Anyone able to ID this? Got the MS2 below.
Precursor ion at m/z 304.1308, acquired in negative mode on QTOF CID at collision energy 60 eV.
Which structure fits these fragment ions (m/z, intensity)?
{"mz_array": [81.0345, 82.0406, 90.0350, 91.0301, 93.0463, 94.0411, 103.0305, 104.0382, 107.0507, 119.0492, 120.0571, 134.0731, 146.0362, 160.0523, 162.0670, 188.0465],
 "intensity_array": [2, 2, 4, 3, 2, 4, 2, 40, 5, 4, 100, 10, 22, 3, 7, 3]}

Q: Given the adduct [M-H]-, what is the neutral mass? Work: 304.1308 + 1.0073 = 305.1381 Da.
Exam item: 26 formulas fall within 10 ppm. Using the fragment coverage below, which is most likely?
C15H19N3O4 +1.7 ppm, 100%
C13H24NO5P -3.7 ppm, 100%
C13H16FN7O -6.4 ppm, 100%
Tied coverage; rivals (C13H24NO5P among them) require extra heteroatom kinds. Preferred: C15H19N3O4, +1.7 ppm, RDBE 8.
Sub-formulas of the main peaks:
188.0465 C9H6N3O2-, loss of C6H12O2
162.0670 C8H8N3O-, loss of C7H10O3
160.0523 C8H6N3O-, loss of C7H12O3
146.0362 C7H4N3O-, loss of C8H14O3
134.0731 C7H8N3-, loss of C8H10O4
120.0571 C6H6N3-, loss of C9H12O4
104.0382 C6H4N2-, loss of C9H14NO4
94.0411 C4H4N3-, loss of C11H14O4
These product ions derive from C(=O)(CCCCC(=O)OC)Nc1cc(-c2ccc(C)o2)n[nH]1, molecular formula C15H19N3O4.
